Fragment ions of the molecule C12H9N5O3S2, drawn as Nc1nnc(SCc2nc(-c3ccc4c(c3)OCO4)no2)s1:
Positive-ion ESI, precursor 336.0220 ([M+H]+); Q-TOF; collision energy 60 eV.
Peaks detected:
above 30% of base peak:
98.0353, 70.0400
5-30%:
161.0343 [C8H5N2O2+], 173.0470, 162.0434, 121.0289 [C7H5O2+], 172.0381 [C10H6NO2+], 146.0245
